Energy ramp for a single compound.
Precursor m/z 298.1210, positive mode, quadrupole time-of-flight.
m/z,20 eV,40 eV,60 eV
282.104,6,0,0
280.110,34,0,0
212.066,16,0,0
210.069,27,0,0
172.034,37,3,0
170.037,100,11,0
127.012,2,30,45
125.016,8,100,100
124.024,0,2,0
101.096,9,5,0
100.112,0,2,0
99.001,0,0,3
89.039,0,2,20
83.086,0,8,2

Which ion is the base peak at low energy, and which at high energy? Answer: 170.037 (C8H9ClNO+) and 125.016 (C7H6Cl+), respectively.
{"adduct": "[M+H]+", "formula": "C15H20ClNO3", "smiles": "CC(C)(NC(=O)Cc1cccc(Cl)c1)C(C)(C)C(=O)O"}
